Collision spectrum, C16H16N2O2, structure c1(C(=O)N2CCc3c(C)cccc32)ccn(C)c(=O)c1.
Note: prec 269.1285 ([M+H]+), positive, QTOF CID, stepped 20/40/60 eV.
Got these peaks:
MZ, height
78.0342, 2
80.0498, 18
108.0450, 8
109.0529, 60
117.0579, 6
118.0652, 3
132.0814, 16
133.0886, 9
136.0399, 14
200.1074, 3
241.1333, 4
269.1287, 100
